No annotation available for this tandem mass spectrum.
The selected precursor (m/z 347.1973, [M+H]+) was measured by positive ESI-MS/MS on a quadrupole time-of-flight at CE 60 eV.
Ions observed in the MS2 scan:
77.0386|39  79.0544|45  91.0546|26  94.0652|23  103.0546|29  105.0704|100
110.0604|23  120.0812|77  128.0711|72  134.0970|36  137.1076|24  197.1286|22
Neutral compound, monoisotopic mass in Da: 346.1893
The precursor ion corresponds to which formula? C19H27N2O4+
Peak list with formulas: 134.0970 C9H12N+, 128.0711 C6H10NO2+, 120.0812 C8H10N+, 105.0704 C8H9+, 103.0546 C8H7+, 91.0546 C7H7+, 79.0544 C6H7+, 77.0386 C6H5+
The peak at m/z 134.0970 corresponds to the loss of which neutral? C10H15NO4
State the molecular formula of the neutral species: C19H26N2O4
Substructures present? amide; lactam; alcohol; benzene ring; piperidine
Output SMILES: Cc1cc(C)cc(OCC(=O)N2CCC3(CC2)CC(O)CNC3=O)c1
